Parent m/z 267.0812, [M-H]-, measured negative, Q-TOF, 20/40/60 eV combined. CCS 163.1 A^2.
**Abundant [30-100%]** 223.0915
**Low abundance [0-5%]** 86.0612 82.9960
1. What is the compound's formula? C12H16N2O3S
2. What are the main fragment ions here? 223.0915 C11H15N2OS-; 86.0612 C4H8NO-
3. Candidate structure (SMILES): CC1(C)C(=O)NCCN1Cc1ccsc1C(=O)O
4. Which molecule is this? 3-[(2,2-dimethyl-3-oxopiperazin-1-yl)methyl]thiophene-2-carboxylic acid
